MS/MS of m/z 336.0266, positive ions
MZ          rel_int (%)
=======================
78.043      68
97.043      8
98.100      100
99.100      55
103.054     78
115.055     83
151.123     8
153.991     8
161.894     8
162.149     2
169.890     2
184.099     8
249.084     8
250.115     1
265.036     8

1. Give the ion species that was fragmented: [M+H]+
2. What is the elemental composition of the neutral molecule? C11H8F3N3O4S
3. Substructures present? carboxylic acid, aniline nitrogen, sulfonamide, benzene ring, pyrazole, trifluoromethyl
4. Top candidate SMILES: O=C(O)c1cc(NS(=O)(=O)c2cn[nH]c2)cc(C(F)(F)F)c1
5. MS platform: Bruker timsTOF Pro 2
6. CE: 60 eV
